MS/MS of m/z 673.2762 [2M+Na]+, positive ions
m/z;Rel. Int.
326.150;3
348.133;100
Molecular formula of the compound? C18H19N3O3. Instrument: Bruker timsTOF Pro 2. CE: 20 eV. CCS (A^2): 263.2.
